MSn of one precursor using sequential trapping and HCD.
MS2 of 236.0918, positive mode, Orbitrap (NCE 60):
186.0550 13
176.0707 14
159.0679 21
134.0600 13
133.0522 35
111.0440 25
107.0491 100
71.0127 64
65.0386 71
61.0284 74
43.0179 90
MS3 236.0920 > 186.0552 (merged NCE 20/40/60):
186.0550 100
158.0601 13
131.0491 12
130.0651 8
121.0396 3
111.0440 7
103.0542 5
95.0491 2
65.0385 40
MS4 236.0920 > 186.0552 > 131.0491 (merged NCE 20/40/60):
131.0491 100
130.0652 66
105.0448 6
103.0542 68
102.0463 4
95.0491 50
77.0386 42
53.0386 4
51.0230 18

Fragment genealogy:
C12H14NO4+ -(CH6O2)-> C11H8NO2+ -(C2HNO)-> C9H7O+
Q: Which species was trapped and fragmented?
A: [M+H]+
Q: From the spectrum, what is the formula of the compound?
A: C12H13NO4
Q: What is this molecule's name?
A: 3-(4-HYDROXYPHENYL)-4,5-DIHYDRO-5-ISOXAZOLE-ACETIC ACID METHYL ESTER
Q: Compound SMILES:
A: COC(=O)CC1CC(c2ccc(O)cc2)=NO1
